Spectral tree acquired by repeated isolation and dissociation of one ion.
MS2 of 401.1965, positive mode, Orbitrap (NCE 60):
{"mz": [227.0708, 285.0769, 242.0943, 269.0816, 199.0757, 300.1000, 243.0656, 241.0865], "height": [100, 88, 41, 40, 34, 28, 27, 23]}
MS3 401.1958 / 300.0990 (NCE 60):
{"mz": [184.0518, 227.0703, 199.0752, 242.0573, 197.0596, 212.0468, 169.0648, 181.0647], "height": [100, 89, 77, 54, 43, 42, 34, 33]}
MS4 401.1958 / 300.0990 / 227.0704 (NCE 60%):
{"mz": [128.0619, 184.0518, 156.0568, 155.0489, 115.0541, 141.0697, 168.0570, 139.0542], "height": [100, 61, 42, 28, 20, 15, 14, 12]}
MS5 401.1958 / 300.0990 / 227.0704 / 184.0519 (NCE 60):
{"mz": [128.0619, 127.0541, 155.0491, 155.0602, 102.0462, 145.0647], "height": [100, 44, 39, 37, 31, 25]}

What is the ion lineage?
C23H29O6+, minus C6H13O gives C17H16O5+
Adduct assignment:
[M+H]+
Molecular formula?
C23H28O6
What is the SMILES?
C1c2cc(OC)c(OC)c(OC)c2-c2c(cc3c(c2OC)OCO3)CC(C)C1C
